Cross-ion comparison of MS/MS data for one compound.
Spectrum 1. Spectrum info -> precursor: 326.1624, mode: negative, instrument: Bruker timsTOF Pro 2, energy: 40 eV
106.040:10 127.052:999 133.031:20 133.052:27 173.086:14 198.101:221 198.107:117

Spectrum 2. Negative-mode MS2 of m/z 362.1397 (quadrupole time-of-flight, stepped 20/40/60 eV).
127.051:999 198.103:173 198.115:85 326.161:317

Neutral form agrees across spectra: 327.1697 from 326.1624 as [M-H]-; 327.1703 from 362.1397 as [M+Cl]-.
Q: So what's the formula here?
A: C17H21N5O2
Q: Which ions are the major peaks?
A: from the [M+Cl]- precursor, 326.161 C17H20N5O2-; 198.103 C12H12N3-; 127.051 C5H7N2O2-
Q: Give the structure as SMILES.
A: CCNC(=O)CNC(=O)Nc1c2c(nn1-c1ccccc1)CCC2
